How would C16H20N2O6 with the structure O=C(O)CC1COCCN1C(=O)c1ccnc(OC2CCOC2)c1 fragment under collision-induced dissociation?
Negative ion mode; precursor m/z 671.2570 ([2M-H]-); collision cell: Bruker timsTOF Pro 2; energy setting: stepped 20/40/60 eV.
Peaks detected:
- 164.0719  4
- 233.0930  6
- 291.1357  41
- 335.1253  100
Collision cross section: 248.8
